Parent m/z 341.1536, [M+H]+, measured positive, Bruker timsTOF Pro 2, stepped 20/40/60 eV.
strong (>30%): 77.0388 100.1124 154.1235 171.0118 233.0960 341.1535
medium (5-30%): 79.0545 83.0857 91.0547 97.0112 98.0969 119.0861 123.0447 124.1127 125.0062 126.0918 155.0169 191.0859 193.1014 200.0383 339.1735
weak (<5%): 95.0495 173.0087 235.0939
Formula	C16H24N2O4S
Smiles	COc1ccccc1S(=O)(=O)NCCC(=O)N1CCCC(C)C1
